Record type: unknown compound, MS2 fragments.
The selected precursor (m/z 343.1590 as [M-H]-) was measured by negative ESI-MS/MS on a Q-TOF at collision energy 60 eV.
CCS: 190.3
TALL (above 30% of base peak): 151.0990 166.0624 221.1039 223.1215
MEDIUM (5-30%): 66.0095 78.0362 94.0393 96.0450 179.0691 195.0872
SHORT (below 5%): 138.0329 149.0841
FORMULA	C15H22F2N4O3
GROUPS	ester; amide; piperidine
SMILES	O=C(OCC)c1nc(C2CCN(C(=O)CCC(C)(F)F)CC2)n[nH]1
NAME	ethyl 3-[1-(4,4-difluoropentanoyl)piperidin-4-yl]-1H-1,2,4-triazole-5-carboxylate
